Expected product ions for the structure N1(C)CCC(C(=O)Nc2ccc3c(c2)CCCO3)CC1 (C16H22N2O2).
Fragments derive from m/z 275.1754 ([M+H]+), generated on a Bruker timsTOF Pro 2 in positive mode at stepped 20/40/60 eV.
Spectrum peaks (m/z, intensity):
│ mass │ rel. int. │ ion │
│ 126.092 │ 1.00 │ C7H12NO+ │
│ 275.176 │ 0.65 │ C16H23N2O2+ │
│ 98.097 │ 0.21 │ C6H12N+ │
│ 108.081 │ 0.19 │ C7H10N+ │
│ 93.058 │ 0.10 │ C6H7N+ │
│ 148.076 │ 0.09 │ C9H10NO+ │
│ 70.065 │ 0.06 │ C4H8N+ │
│ 200.107 │ 0.04 │ C13H14NO+ │
│ 96.081 │ 0.04 │ C6H10N+ │
│ 98.060 │ 0.04 │ C5H8NO+ │
│ 244.134 │ 0.04 │ C15H18NO2+ │
│ 107.073 │ 0.03 │ C7H9N+ │
│ 106.066 │ 0.03 │ C7H8N+ │
│ 120.081 │ 0.03 │ C8H10N+ │
│ 82.065 │ 0.02 │ C5H8N+ │
Collision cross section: 170.3
